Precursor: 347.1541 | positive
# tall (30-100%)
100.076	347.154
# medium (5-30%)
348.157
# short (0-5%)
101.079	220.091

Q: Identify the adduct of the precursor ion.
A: [M+H]+
Q: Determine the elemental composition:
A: C17H22N4O2S
Q: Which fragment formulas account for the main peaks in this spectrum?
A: 100.076 C5H10NO+
Q: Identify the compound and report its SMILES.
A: CCC(c1ccccc1)c1nnc(NC(=O)CN2CCOCC2)s1
Q: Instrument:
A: Bruker timsTOF Pro 2
Q: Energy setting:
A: 20/40/60 eV combined
Q: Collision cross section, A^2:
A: 188.1
